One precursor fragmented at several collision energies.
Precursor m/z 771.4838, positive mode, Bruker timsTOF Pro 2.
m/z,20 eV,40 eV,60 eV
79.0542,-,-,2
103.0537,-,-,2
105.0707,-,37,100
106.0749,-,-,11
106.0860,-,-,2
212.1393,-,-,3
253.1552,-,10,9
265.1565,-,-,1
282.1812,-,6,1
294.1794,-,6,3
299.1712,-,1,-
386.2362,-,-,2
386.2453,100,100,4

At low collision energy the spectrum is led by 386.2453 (C22H32N3O3+); at high energy, 105.0707 (C8H9+) takes over.
Q: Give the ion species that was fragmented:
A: [2M+H]+
Q: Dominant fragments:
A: 386.2453 C22H32N3O3+; 105.0707 C8H9+
Q: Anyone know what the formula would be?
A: C22H31N3O3
Q: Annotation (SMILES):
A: Cc1ccc(CN2CC(C(=O)N3CCC(NC(=O)C(C)C)CC3)CC2=O)cc1
